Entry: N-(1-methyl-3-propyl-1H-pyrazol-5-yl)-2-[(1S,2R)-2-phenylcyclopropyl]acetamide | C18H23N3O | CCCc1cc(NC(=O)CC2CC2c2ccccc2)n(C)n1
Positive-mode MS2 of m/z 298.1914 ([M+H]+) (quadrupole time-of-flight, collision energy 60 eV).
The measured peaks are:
tall (above 30% of base peak):
91.0552 [C7H7+], 96.0565 [C4H6N3+], 98.0722 [C4H8N3+], 111.0804, 122.0357 [C5H4N3O+], 124.0515 [C5H6N3O+], 140.1189 [C7H14N3+]
medium (5-30%):
115.0552 [C9H7+]
